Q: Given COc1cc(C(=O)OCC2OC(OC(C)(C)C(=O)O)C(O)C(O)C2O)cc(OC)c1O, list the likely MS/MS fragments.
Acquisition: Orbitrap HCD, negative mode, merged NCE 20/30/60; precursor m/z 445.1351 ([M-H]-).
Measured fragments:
197.0450=100 C9H9O5- | 445.1331=80 C19H25O12- | 239.0552=60 C11H11O6- | 121.0292=51 C7H5O2- | 265.0916=48 C10H17O8- | 153.0554=42 C8H9O3- | 103.0398=26 C4H7O3- | 299.0756=26 C13H15O8- | 181.0137=24 C8H5O5- | 224.0317=19 C10H8O6- | 59.0135=19 C2H3O2- | 196.0370=17 C9H8O5- | 182.0215=14 C8H6O5- | 85.0292=14 C4H5O2- | 211.0605=11 C10H11O5- | 71.0135=11 C3H3O2-
